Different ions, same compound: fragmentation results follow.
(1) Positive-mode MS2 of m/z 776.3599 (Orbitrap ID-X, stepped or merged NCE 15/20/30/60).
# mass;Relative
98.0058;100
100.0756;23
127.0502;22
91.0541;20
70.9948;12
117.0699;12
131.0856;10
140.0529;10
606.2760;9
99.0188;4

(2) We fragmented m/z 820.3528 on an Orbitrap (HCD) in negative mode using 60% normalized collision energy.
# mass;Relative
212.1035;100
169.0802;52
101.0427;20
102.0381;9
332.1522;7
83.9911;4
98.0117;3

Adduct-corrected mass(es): 775.3526 from 776.3599 as [M+H]+; 775.3546 from 820.3528 as [M+HCOO]-.
Which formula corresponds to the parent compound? C40H53N7O5S2. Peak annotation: from the [M+HCOO]- precursor, 212.1035 C9H14N3O3-, 169.0802 C8H13N2S-, 83.9911 C3H2NS-. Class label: Organic acids and derivatives > Carboxylic acids and derivatives > Amino acids, peptides, and analogues. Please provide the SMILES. CC(C)c1nc(CN(C)C(=O)NC(CCN2CCOCC2)C(=O)NC(CCC(Cc2ccccc2)NC(=O)OCc2cncs2)Cc2ccccc2)cs1. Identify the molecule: Cobicistat.
